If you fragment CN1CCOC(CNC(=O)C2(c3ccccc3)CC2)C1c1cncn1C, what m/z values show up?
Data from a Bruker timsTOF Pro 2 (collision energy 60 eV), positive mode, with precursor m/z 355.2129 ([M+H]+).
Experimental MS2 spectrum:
137.0712,3; 125.0713,62; 123.0920,3; 123.0558,3; 117.0701,55; 115.0545,30; 112.0760,100; 109.0763,13; 97.0758,6; 96.0684,13; 96.0446,3; 95.0606,9; 91.0546,13; 84.0443,5; 83.0606,11; 82.0650,5
CCS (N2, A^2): 186.4
